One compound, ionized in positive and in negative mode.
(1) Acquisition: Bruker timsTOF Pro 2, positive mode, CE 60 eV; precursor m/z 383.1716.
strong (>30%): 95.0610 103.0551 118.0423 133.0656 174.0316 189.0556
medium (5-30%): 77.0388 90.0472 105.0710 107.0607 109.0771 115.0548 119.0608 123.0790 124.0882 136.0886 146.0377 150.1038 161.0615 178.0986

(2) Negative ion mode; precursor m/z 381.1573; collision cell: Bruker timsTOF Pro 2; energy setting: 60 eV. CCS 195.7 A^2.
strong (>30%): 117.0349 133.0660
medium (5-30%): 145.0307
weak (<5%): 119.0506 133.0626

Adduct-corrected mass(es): 382.1643 from 383.1716 as [M+H]+; 382.1646 from 381.1573 as [M-H]-.
{"formula": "C20H22N4O4", "fragments": "from the [M-H]- precursor, 145.0307 C9H5O2-, 133.0660 C9H9O-, 117.0349 C8H5O-", "smiles": "COc1cccc2c(C)c(C(=O)NC3CCC(=O)NC3c3cnn(C)c3)oc12", "name": "7-methoxy-3-methyl-N-[(3S)-2-(1-methyl-1H-pyrazol-4-yl)-6-oxopiperidin-3-yl]-1-benzofuran-2-carboxamide"}
